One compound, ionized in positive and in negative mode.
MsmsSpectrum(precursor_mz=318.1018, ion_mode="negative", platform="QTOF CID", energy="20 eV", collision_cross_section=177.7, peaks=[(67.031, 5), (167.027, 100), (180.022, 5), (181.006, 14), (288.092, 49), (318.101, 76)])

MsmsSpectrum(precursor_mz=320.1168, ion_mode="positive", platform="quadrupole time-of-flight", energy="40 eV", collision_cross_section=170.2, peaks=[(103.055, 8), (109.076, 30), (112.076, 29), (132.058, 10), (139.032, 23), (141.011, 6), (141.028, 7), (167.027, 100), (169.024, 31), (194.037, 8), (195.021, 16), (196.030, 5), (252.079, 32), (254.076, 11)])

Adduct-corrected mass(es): 319.1091 from 318.1018 as [M-H]-, 319.1095 from 320.1168 as [M+H]+.
1. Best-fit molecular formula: C16H18ClN3O2
2. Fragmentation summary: from the [M+H]+ precursor, 252.079 C13H15ClNO2+; 167.027 C9H8ClO+; 139.032 C8H8Cl+; 112.076 C6H10NO+; 109.076 C6H9N2+
3. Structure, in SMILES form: c12cc(Cl)ccc1OCC(C(=O)NCCCn1cccn1)C2
